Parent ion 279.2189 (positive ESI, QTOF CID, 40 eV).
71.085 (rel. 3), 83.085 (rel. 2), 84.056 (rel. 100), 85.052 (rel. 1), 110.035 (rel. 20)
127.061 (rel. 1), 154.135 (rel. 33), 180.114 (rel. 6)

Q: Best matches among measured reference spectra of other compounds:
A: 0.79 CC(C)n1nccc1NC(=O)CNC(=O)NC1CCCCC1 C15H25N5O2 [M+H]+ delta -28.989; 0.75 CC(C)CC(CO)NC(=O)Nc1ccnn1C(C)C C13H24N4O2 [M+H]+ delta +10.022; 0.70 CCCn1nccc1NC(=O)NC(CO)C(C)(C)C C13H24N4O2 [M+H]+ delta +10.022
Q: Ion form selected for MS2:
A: [M+H]+
Q: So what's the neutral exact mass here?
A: 278.2107
Q: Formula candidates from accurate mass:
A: C13H31N2O2P (-2.5 ppm), C15H26N4O (+3.5 ppm), C12H30N4OS (-8.7 ppm), C8H23FN10 (+9.0 ppm); 7 CHNOPSFCl formulas within 10 ppm
Q: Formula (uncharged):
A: C15H26N4O
Q: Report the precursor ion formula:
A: C15H27N4O+
Q: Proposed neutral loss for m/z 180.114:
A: C6H13N
Q: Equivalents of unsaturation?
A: 5
Q: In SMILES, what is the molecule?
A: N(C(=O)NC1CCCCC1)c1ccnn1CCC(C)C
